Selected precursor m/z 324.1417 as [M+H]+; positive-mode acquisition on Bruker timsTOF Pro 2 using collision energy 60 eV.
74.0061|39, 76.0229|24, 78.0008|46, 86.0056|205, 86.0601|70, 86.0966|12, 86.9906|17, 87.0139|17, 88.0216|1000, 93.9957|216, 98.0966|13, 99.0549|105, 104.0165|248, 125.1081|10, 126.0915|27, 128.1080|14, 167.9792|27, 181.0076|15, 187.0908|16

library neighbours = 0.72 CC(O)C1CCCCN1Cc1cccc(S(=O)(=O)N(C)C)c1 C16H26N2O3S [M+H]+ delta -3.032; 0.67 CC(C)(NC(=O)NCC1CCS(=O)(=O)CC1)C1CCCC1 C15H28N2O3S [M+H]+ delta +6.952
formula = C12H25N3O3S2
fragments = 104.0165 C3H6NOS+, 93.9957 CH4NO2S+, 88.0216 C3H6NS+, 86.0601 C4H8NO+, 86.0056 C3H4NS+, 78.0008 CH4NOS+, 74.0061 C2H4NS+
smiles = CN(C(C)C)S(=O)(=O)N1CSCC1C(=O)N(C)C(C)C
